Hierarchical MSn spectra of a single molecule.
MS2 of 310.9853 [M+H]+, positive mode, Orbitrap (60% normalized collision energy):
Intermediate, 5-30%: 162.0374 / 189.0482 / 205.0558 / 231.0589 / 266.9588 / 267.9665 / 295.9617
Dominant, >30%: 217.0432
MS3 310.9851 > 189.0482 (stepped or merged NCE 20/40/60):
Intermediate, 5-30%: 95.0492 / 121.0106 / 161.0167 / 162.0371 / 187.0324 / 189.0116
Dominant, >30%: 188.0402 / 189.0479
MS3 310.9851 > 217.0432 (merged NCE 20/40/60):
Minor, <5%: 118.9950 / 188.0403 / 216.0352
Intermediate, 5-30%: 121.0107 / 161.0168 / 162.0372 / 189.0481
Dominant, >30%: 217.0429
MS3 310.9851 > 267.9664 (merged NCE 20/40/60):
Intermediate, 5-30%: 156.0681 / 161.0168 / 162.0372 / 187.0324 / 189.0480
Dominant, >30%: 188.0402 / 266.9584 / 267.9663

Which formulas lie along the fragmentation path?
C12H12BrN2OS+ -(C2H3BrO)-> C10H9N2S+
C12H12BrN2OS+ -(CH3Br)-> C11H9N2OS+
C12H12BrN2OS+ -(C2H3O)-> C10H9BrN2S+
Chemical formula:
C12H11BrN2OS
Structure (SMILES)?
COc1ccc(C2=CSC3=NCCN23)cc1Br
Title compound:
3-(3-bromo-4-methoxyphenyl)-5,6-dihydroimidazo[2,1-b][1,3]thiazole
